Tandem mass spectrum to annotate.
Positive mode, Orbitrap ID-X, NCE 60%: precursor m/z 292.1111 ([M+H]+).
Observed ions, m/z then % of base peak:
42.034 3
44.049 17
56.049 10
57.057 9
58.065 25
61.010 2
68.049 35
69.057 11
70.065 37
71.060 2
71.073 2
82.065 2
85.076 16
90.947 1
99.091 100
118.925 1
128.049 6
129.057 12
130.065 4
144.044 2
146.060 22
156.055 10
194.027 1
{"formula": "C14H17N3O2S", "name": "Fasudil", "smiles": "O=S(=O)(c1cccc2cnccc12)N1CCCNCC1"}
